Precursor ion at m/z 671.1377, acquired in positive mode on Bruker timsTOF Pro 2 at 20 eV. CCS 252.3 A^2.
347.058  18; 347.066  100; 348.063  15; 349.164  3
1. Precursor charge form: [2M+Na]+
2. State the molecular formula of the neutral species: C12H15F3N2O3S
